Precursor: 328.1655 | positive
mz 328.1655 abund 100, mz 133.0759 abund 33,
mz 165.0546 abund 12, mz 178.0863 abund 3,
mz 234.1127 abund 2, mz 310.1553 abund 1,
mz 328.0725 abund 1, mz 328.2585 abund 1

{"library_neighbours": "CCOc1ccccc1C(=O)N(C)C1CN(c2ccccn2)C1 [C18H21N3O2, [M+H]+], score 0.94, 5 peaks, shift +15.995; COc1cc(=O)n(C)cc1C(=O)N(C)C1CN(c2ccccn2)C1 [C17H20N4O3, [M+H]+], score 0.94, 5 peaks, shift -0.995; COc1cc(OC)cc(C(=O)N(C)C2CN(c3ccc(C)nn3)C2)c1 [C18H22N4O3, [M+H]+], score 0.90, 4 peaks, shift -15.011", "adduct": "[M+H]+", "formula": "C18H21N3O3", "smiles": "COc1ccc(C(=O)N(C)C2CN(c3ccccn3)C2)cc1OC", "instrument": "Orbitrap ID-X", "collision_energy": "NCE 20"}
